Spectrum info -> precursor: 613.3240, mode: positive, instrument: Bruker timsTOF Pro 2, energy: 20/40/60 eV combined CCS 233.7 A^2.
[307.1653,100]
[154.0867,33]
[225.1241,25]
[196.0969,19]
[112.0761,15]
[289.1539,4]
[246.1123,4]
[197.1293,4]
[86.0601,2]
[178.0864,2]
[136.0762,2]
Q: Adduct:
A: [2M+H]+
Q: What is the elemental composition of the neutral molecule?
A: C16H22N2O4
Q: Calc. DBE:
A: 7
Q: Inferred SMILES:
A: O=C1CCCCC(CC(=O)N2CCOC(c3ccco3)C2)N1
